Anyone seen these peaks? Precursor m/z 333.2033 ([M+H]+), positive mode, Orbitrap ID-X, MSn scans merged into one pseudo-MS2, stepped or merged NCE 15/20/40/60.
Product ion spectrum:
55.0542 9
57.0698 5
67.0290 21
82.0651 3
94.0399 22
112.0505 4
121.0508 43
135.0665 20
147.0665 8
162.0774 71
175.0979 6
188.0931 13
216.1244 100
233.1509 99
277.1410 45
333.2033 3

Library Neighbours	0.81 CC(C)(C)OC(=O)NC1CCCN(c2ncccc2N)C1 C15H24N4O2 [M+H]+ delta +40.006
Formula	C16H24N6O2
Fragments	277.1410 C12H17N6O2+, 233.1509 C11H17N6+, 216.1244 C11H14N5+, 162.0774 C7H8N5+, 121.0508 C5H5N4+
Smiles	Cc1nnc2c(N3CCC(NC(=O)OC(C)(C)C)CC3)nccn12
